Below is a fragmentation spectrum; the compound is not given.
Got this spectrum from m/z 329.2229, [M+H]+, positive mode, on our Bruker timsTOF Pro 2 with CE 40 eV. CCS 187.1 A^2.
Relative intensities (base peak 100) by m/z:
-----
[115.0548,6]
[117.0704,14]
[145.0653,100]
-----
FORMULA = C20H28N2O2
SMILES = NC1CCOC(C2CCN(C(=O)c3ccc4c(c3)CCC4)CC2)C1
NAME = 2-[1-(2,3-dihydro-1H-indene-5-carbonyl)piperidin-4-yl]oxan-4-amine
